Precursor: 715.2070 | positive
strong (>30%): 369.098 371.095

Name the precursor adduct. [2M+Na]+
What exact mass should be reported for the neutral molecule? 346.1084
Determine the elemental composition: C18H19ClN2O3
Unsaturation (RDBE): 10
Which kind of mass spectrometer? Bruker timsTOF Pro 2
CE: 40 eV
CCS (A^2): 266.6
